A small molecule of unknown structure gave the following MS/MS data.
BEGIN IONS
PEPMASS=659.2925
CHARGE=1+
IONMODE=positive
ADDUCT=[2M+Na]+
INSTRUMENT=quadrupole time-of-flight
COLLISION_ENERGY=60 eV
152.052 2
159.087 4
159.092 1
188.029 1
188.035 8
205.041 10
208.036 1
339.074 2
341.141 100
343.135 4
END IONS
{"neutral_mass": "318.1514", "precursor_ion": "C32H44N8NaO2S2+", "fragments": "341.141 C16H22N4NaOS+; 205.041 C8H10N2NaOS+", "formula": "C16H22N4OS", "rdbe": "8", "groups": "urea, pyridine, thiazole", "smiles": "CN(C(=O)NCc1csc(C(C)C)n1)C(C)c1cccnc1"}
